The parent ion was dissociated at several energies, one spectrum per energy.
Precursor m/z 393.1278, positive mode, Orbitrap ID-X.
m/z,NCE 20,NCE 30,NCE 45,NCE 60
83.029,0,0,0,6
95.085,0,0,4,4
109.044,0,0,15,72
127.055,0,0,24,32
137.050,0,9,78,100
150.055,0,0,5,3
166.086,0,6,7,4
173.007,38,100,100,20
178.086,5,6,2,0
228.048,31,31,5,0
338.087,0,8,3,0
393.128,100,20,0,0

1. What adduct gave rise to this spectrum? [M+H]+
2. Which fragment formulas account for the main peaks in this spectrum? 228.048 C10H11FNO2S+, 173.007 C7H6FO2S+, 109.044 C7H6F+
3. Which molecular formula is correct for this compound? C19H21FN2O4S
4. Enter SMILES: Cc1cc(S(=O)(=O)N2CC(Oc3cc(C)n(C4CC4)c(=O)c3)C2)ccc1F
